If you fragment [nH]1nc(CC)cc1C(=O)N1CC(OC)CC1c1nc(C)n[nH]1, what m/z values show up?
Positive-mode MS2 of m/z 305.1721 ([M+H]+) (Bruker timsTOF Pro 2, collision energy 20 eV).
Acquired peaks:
123.056:23% [C6H7N2O+];
134.072:18% [C7H8N3+];
151.098:8% [C7H11N4+];
164.082:14% [C8H10N3O+];
183.125:20% [C8H15N4O+];
196.108:48% [C9H14N3O2+];
273.147:9% [C13H17N6O+];
305.172:100% [C14H21N6O2+]
